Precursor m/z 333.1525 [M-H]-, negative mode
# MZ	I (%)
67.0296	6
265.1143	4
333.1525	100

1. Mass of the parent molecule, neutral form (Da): 334.1605
2. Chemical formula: C17H20F2N4O
3. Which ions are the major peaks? 67.0296 C3H3N2-
4. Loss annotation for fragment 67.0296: C14H16F2N2O
5. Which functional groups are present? amide, tertiary amine, benzene ring, piperidine, pyrazole, aryl fluoride
6. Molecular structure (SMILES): c1ccnn1C1CCCN(C(C)C(=O)Nc2ccc(F)c(F)c2)C1
7. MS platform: Orbitrap ID-X
8. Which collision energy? NCE 20%
